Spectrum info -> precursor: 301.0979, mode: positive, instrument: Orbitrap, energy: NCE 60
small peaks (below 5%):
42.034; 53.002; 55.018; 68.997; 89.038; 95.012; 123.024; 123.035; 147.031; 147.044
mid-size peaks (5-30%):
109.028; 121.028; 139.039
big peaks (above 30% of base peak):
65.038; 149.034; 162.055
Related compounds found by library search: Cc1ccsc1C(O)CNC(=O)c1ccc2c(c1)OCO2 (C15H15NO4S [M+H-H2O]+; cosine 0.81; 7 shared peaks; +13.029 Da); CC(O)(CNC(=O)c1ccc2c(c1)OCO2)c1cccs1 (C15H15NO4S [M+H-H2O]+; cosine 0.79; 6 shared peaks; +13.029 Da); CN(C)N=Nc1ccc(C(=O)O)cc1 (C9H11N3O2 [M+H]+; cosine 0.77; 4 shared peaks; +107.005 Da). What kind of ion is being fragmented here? [M+H]+. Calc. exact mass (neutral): 300.0910. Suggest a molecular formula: C16H13FN2O3. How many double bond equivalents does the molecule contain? 11. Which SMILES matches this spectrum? CC(=NNC(=O)c1cccc(F)c1)c1ccc2c(c1)OCO2.
